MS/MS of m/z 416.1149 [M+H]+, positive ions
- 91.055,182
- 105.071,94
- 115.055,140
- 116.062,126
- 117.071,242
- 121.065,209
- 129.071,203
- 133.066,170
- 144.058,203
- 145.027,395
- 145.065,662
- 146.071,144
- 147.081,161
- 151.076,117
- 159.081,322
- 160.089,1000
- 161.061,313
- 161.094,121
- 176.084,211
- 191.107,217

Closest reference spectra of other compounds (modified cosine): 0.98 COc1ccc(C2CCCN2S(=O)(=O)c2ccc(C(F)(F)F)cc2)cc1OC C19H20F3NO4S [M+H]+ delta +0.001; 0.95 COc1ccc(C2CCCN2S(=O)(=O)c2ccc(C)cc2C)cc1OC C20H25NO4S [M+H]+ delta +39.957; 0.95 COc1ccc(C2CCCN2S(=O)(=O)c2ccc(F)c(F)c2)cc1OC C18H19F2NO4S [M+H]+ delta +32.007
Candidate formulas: C9H21F4N7O3S2 (-1.7 ppm), C19H20F3NO4S (+2.7 ppm), C13H17N7O9 (-2.8 ppm), C10H19F6N7S2 (+6.9 ppm); 199 CHNOPSFCl formulas within 10 ppm
Elemental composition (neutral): C19H20F3NO4S
Motif-indicating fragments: 91.055 = benzyl/tropylium
Molecular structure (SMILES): c1(C2CCCN2S(=O)(=O)c2ccccc2C(F)(F)F)ccc(OC)c(OC)c1
Name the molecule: 2-(3,4-dimethoxyphenyl)-1-[2-(trifluoromethyl)benzenesulfonyl]pyrrolidine
Instrument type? Bruker timsTOF Pro 2
Collision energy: 60 eV
CCS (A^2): 178.8
